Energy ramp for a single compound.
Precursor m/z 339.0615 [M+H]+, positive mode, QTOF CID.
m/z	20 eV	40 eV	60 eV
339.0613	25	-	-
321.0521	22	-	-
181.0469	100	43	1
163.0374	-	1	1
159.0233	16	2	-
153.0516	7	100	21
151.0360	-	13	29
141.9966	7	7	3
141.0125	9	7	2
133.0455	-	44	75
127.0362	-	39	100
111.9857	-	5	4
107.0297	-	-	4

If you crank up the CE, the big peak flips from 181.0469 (C10H7F2O+) to 127.0362 (C7H5F2+).
{"formula": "C15H12F2N2O3S", "smiles": "O=C(O)c1csc(CNC(=O)C2CC2c2cc(F)ccc2F)n1", "name": "2-({[2-(2,5-difluorophenyl)cyclopropyl]formamido}methyl)-1,3-thiazole-4-carboxylic acid"}
